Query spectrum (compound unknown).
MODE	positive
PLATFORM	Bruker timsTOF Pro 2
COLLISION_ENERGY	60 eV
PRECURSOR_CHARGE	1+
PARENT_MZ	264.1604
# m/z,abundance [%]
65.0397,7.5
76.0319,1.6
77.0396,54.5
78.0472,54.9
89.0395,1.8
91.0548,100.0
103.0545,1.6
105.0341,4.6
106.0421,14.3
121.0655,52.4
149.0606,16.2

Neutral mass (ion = [M+H]+): 264.1604 - 1.0073 = 263.1531 Da.
9 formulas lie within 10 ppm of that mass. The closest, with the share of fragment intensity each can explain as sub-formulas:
C15H21NO3 +3.7 ppm, 79%
C13H18FN5 -5.7 ppm, 51%
C9H22N5O2P +7.6 ppm, 41%
C8H18FN7O2 +9.6 ppm, 30%
m/z 121.0655 is explained by C15H21NO3 as C8H9O+; no subformula of C13H18FN5 matches it.
Final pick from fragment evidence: C15H21NO3, at +3.7 ppm, RDBE 6.
Consistent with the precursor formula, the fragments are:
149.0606 C9H9O2+, loss of C6H13NO
121.0655 C8H9O+, loss of C7H13NO2
106.0421 C7H6O+, loss of C8H16NO2
105.0341 C7H5O+, loss of C8H17NO2; benzoyl
91.0548 C7H7+, loss of C8H15NO3
78.0472 C6H6+, loss of C9H16NO3
77.0396 C6H5+, loss of C9H17NO3; phenyl
65.0397 C5H5+, loss of C10H17NO3
We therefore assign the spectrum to COCC1CCC1NC(=O)c1ccc(OC)cc1C, a compound of formula C15H21NO3.
